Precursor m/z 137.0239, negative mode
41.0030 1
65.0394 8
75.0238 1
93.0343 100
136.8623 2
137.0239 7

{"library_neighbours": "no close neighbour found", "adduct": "[M-H]-", "formula": "C7H6O3", "fragments": "93.0343 C6H5O-, 65.0394 C5H5-", "neutral_losses": "CO2 (carbon dioxide) to 93.0343", "rdbe": "5", "class": "Benzene and substituted derivatives / Benzoic acids and derivatives", "name": "4-HYDROXYBENZOIC ACID", "smiles": "O=C(O)c1ccc(O)cc1", "instrument": "Orbitrap ID-X, MSn scans merged into one pseudo-MS2", "collision_energy": "stepped or merged NCE 20/30/40/60"}
